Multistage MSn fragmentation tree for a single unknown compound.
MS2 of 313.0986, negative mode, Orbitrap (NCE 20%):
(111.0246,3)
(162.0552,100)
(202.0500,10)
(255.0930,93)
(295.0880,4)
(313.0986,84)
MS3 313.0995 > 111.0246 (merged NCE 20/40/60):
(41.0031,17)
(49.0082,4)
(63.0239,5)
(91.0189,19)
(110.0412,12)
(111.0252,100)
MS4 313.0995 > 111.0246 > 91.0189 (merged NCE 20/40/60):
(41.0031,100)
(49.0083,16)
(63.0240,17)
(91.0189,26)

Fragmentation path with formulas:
C17H14FN2O3- -(C8H11FN2O3)-> C9H3-
ADDUCT: [M-H]-
FORMULA: C17H15FN2O3
SMILES: O=C(COc1cccc2c1CCNC2=O)Nc1ccc(F)cc1
